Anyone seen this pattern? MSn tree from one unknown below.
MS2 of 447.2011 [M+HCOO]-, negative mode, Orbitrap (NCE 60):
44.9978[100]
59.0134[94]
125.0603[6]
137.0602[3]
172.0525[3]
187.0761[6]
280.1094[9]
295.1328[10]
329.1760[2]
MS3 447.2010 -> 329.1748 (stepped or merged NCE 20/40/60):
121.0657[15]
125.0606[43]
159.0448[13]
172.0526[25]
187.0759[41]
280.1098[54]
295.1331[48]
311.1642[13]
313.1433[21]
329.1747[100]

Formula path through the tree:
C24H31O8- -(C4H6O4)-> C20H25O4-
FORMULA	C23H30O6
CLASS	Lipids and lipid-like molecules > Steroids and steroid derivatives > Pregnane steroids
SMILES	CC(=O)OCC(=O)C1(O)CCC2C3CCC4=CC(=O)C=CC4(C)C3C(O)CC21C
NAME	prednisolone acetate
REPORTED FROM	Rehmannia glutinosa
